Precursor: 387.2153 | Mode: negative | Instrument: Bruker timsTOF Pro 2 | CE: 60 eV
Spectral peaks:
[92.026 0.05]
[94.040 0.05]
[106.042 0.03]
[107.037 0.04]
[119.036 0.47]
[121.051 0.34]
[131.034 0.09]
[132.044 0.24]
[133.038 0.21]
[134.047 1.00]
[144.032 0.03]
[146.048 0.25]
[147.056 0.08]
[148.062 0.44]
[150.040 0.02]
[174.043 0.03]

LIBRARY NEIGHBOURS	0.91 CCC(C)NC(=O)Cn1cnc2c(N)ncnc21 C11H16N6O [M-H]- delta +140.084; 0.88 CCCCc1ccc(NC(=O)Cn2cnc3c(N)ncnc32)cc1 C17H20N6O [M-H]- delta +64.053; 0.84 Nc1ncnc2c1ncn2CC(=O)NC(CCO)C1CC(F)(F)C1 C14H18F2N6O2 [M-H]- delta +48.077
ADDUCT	[M+HCOO]-
FORMULA	C18H26N6O
GROUPS	amide; imidazole; pyrimidine
SMILES	CC1(C)C2CCC(CCNC(=O)Cn3cnc4c(N)ncnc43)C1C2
